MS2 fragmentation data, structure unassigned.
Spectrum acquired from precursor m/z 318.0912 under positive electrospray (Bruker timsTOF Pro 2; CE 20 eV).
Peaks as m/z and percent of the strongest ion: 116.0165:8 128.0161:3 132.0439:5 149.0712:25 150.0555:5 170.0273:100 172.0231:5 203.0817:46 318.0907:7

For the [M+H]+ case the neutral comes to 318.0912 - 1.0073 = 317.0839 Da.
59 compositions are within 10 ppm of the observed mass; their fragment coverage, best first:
C12H16FN3O4S -2.0 ppm, 100%
C15H15N3O3S +1.6 ppm, 97%
C10H16ClN7OS +4.3 ppm, 97%
C9H16N7O2PS +4.9 ppm, 97%
C10H10F3N7O2 -2.8 ppm, 91%
Equal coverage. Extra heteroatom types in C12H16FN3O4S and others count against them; C15H15N3O3S stands (+1.6 ppm, RDBE 10).
Here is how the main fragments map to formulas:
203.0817 C11H11N2O2+, loss of C4H5NOS
149.0712 C8H9N2O+, loss of C7H7NO2S
128.0161 C5H6NOS+, loss of C10H10N2O2
116.0165 C4H6NOS+, loss of C11H10N2O2
Proposed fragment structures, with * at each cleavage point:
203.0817 *CCc1nc(COc2ccccc2)no1
128.0161 *Cn1c(C)csc1=O
116.0165 *n1c(C)csc1=O
So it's Cc1csc(=O)n1CCc1nc(COc2ccccc2)no1, which fits C15H15N3O3S.
